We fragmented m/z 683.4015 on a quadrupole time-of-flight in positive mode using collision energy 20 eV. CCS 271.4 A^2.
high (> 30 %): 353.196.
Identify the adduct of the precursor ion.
[2M+Na]+
What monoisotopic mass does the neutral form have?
330.2056
Which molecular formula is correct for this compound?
C18H26N4O2
Major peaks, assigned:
353.196 C18H26N4NaO2+
